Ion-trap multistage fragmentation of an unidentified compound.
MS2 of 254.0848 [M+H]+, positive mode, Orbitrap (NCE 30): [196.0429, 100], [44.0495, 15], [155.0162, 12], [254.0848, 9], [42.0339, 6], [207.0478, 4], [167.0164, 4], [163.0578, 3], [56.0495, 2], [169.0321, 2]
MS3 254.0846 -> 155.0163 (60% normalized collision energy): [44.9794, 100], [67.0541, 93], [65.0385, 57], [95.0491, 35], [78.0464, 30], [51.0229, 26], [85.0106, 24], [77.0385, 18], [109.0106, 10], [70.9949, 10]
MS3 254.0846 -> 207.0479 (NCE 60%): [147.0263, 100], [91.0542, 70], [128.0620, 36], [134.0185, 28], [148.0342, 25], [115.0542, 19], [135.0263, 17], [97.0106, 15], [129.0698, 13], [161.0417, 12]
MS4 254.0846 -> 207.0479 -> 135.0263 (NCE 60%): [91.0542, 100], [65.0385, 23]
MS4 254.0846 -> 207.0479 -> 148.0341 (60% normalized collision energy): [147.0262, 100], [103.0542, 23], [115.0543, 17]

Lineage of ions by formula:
C12H16NO3S+ -(C5H9NO)-> C7H7O2S+
C12H16NO3S+ -(CH5NO)-> C11H11O2S+ -(C3H4O2)-> C8H7S+
C12H16NO3S+ -(CH5NO)-> C11H11O2S+ -(C2H3O2)-> C9H8S+
1. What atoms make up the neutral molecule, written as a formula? C12H15NO3S
2. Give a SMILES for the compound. O=C(O)c1cc2c(s1)C1(CCNCC1)OCC2
